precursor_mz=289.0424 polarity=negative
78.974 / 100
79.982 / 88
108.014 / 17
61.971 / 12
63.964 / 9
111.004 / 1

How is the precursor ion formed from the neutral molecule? [M-H]-. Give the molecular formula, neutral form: C11H15ClN2O3S. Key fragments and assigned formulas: 108.014 C2H6NO2S-; 79.982 H2NO2S-; 78.974 HNO2S-. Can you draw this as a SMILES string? CCS(=O)(=O)NCCNC(=O)c1ccc(Cl)cc1. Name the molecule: 4-chloro-N-(2-ethanesulfonamidoethyl)benzamide. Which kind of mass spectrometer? Bruker timsTOF Pro 2. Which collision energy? 60 eV. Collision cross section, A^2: 164.4.
